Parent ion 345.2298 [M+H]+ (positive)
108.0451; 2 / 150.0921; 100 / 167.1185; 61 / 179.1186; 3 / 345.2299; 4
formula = C19H28N4O2
smiles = C1CC(CNC(=O)c2ccn(C(C)C)c2C)C(c2ccnn2CC)O1
name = N-{[(2R,3S)-2-(1-ethyl-1H-pyrazol-5-yl)oxolan-3-yl]methyl}-2-methyl-1-(propan-2-yl)-1H-pyrrole-3-carboxamide
instrument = Bruker timsTOF Pro 2
collision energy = 20 eV
ccs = 183.9
